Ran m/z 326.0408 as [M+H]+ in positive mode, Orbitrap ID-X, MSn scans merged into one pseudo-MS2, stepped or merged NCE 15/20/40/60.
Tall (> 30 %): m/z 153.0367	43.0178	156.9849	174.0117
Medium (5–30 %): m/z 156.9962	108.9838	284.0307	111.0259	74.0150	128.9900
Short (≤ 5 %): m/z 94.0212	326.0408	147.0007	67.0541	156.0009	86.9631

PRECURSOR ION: C15H14ClFNO2S+
FORMULA: C15H13ClFNO2S
GROUPS: amide, ketone, benzene ring, thiophene, aryl fluoride, aryl chloride
SMILES: CC(=O)c1ccc(CCNC(=O)c2c(F)cccc2Cl)s1
NAME: N-(2-(5-acetylthiophen-2-yl)ethyl)-2-chloro-6-fluorobenzamide
